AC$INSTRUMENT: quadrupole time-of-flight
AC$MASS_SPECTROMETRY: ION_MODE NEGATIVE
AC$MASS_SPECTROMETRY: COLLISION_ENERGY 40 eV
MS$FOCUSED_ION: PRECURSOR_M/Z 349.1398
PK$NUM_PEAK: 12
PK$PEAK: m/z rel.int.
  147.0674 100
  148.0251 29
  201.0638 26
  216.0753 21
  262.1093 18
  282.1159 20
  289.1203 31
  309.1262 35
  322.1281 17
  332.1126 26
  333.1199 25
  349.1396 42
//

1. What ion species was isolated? [M-H]-
2. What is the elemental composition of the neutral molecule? C16H17F3N6
3. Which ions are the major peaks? 333.1199 C16H14F3N5-, 332.1126 C16H13F3N5-, 309.1262 C16H14FN6-, 289.1203 C16H13N6-, 216.0753 C9H9F3N3-, 201.0638 C9H8F3N2-, 148.0251 C5H3F3N2-, 147.0674 C7H7N4-
4. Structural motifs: nitrile, piperidine, imidazole, trifluoromethyl
5. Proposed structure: Cc1nnc(N2CCCC(c3ncc(C(F)(F)F)[nH]3)C2)c(C#N)c1C
